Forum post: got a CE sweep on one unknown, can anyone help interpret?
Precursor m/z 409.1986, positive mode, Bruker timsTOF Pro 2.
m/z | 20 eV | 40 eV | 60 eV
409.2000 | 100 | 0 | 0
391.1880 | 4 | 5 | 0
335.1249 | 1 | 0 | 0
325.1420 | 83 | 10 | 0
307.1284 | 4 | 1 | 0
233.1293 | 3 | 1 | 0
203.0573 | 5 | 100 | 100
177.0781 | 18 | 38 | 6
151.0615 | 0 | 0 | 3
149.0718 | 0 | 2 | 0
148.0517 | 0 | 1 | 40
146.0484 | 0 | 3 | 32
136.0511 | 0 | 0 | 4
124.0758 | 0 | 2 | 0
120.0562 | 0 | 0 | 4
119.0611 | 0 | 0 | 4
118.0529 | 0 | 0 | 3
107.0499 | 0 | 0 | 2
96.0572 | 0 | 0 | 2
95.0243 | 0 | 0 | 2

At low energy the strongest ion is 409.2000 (C21H25N6O3+), but at high energy 203.0573 (C9H7N4O2+) outgrows it.
{"adduct": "[M+H]+", "fragments": "325.1420 C16H17N6O2+; 203.0573 C9H7N4O2+; 177.0781 C8H9N4O+", "formula": "C21H24N6O3", "smiles": "c1(C(=O)Nc2cc(NC(=O)C(C)(C)C)ccc2C)cnn(-c2ccc(=O)[nH]n2)c1C"}
